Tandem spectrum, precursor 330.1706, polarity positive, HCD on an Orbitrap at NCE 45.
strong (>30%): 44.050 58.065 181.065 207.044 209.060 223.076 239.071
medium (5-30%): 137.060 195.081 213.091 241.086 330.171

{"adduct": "[M+H]+", "formula": "C19H23NO4", "groups": "ketone; phenol; methoxy; tertiary amine; benzene ring; piperidine", "smiles": "Oc1c(OC)ccc2c1C13CCN(C)C(C2)C1C=C(OC)C(=O)C3", "name": "Sinomenine", "main_genus": "Sinomenium"}
